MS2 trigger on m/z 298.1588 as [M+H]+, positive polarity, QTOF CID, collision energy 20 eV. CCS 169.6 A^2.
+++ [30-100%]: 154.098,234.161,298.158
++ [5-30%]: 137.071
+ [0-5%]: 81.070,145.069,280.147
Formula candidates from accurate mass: C14H20F5N (-0.2 ppm), C12H17F2N7 (+0.6 ppm), C14H23N3O2S (+1.4 ppm), C11H22ClF2N5 (-5.6 ppm); 22 CHNOPSFCl formulas within 10 ppm. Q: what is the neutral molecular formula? C14H23N3O2S. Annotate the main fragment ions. 280.147 C14H22N3OS+; 234.161 C13H20N3O+; 154.098 C7H12N3O+; 137.071 C7H9N2O+. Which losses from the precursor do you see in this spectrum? H2O (water) to 280.147. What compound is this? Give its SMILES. CC(C)n1ccc(C(=O)NC2CCCC(S(C)=O)C2)n1. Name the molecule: N-(3-methanesulfinylcyclohexyl)-1-(propan-2-yl)-1H-pyrazole-3-carboxamide.
